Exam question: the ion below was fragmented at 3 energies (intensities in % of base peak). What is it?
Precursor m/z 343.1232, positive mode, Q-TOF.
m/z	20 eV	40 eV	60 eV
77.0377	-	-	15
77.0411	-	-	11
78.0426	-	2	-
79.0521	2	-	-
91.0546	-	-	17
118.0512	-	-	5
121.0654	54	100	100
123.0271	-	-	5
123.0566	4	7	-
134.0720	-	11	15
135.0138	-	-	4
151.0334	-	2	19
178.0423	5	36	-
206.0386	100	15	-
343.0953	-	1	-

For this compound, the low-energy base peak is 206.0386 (C9H8N3OS+) and the high-energy base peak is 121.0654 (C8H9O+).
adduct	[M+H]+
fragments	206.0386 C9H8N3OS+; 178.0423 C8H8N3S+; 151.0334 C7H7N2S+; 134.0720 C7H8N3+; 121.0654 C8H9O+; 91.0546 C7H7+; 77.0377 C6H5+
formula	C17H18N4O2S
smiles	COc1ccc(CNC(=O)CSc2nnc(C)c(C)c2C#N)cc1
